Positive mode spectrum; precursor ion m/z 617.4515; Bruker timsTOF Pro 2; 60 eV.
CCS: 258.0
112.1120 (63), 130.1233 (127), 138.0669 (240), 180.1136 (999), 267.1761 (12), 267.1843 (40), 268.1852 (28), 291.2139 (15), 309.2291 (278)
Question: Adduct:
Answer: [2M+H]+
Question: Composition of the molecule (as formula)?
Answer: C16H28N4O2
Question: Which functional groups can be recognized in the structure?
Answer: alcohol; urea; piperidine; pyrazole
Question: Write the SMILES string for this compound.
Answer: Cc1nn(C(C)C)c(C)c1NC(=O)N1CCC(C(C)O)CC1
